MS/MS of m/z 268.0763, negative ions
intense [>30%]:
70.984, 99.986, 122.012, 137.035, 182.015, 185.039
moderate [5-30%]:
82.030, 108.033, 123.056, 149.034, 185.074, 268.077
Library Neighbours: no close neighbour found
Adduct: [M-H]-
Formula: C11H15N3O3S
Precursor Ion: C11H14N3O3S-
Smiles: C(C)(C)N1CCN(C(=O)c2csc(=O)[nH]2)CC1=O
Instrument: Bruker timsTOF Pro 2
Collision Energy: 40 eV
Ccs: 165.0
